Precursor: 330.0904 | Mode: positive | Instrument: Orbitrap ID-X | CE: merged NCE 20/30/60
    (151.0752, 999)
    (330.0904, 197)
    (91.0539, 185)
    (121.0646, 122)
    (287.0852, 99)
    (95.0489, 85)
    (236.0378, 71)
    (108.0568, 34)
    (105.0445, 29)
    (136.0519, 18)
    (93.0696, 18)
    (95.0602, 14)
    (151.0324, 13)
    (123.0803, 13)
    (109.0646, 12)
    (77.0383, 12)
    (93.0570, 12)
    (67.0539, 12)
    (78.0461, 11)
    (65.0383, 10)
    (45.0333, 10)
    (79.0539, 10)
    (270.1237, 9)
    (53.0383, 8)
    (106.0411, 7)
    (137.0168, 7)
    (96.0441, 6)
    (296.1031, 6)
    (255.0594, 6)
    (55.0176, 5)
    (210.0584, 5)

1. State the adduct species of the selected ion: [M+H]+
2. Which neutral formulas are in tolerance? C16H15N3O3S (-0.9 ppm), C17H8FN7 (+1.8 ppm), C11H15F4N3O2S (+3.1 ppm), C16H13ClFN5 (-3.7 ppm), C13H16FN3O4S (-4.4 ppm); 37 CHNOPSFCl formulas within 5 ppm
3. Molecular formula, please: C16H15N3O3S
4. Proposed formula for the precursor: C16H16N3O3S+
5. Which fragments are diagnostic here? 91.0539 = benzyl/tropylium
6. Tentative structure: COc1cc(CSc2nc(=O)n3ccccc3n2)cc(OC)c1
